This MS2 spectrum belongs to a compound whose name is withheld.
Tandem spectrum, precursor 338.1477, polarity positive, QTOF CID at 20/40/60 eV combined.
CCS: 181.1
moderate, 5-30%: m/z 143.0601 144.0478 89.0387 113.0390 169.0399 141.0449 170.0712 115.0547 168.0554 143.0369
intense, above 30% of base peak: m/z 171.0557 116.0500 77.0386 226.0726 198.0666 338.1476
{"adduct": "[M+H]+", "formula": "C15H15N9O", "smiles": "CCCn1nnnc1Cn1nnc2c(cnn2-c2ccccc2)c1=O"}
